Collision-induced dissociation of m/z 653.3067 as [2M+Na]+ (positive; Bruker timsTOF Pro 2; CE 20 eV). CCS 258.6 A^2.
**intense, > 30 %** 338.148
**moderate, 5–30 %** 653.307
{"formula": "C17H21N3O3", "fragments": "338.148 C17H21N3NaO3+"}
